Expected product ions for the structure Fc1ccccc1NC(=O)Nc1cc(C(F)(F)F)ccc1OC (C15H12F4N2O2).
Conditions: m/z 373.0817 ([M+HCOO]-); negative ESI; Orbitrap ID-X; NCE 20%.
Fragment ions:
110.0405 38 C6H5FN-
175.0240 5
190.0475 100
327.0752 30 C15H11F4N2O2-
